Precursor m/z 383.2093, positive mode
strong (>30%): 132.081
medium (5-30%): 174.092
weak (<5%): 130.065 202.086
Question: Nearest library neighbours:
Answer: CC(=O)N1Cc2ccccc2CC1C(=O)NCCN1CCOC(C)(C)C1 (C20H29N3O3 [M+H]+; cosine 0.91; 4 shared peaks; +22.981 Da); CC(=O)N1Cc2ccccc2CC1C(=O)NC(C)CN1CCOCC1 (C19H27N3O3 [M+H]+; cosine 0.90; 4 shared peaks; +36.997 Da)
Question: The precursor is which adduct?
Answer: [M+H]+
Question: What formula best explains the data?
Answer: C21H26N4O3
Question: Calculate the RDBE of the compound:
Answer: 11
Question: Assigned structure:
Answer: CC(=O)N1Cc2ccccc2CC1C(=O)N1CCN(Cc2cc(C)no2)CC1
Question: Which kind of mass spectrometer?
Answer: Bruker timsTOF Pro 2
Question: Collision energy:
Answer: 40 eV
